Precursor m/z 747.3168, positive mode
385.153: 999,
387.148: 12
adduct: [2M+Na]+
formula: C22H22N2O3
instrument: Bruker timsTOF Pro 2
collision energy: 60 eV
ccs: 271.2
